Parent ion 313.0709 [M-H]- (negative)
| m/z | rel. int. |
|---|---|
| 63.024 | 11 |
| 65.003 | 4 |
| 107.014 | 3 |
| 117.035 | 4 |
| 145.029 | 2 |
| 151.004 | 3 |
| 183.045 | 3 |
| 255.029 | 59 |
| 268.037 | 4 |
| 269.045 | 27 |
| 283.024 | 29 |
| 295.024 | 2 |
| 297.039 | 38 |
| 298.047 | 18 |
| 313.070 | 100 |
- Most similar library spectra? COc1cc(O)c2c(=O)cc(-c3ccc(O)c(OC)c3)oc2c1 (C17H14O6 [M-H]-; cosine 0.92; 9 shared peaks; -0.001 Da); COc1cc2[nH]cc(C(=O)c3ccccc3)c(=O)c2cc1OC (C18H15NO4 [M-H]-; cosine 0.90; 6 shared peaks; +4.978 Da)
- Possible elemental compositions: C7H16Cl2N8O2 (+2.7 ppm), C17H14O6 (-2.7 ppm), C13H10F4N4O (-2.9 ppm), C7H15ClF4N4O3 (+4.1 ppm), C8H16F2N6OS2 (-4.2 ppm); 34 CHNOPSFCl formulas within 5 ppm
- Which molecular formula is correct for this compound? C17H14O6
- Key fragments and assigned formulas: 297.039 C16H9O6-, 283.024 C15H7O6-, 255.029 C14H7O5-
- Is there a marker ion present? 151.004 = flavonoid A-ring RDA ion (1,3A-)
- Degrees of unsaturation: 11
- So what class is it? Flavonoids / O-methylated flavonoids
- Groups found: phenol; methoxy; benzene ring
- Give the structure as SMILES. COc1ccc(-c2cc(=O)c3c(O)cc(O)cc3o2)cc1OC
- What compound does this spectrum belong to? 4'-METHYLCHRYSOERIOL
- Instrument: Orbitrap ID-X, MSn scans merged into one pseudo-MS2
- Collision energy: merged NCE 20/40/45/60
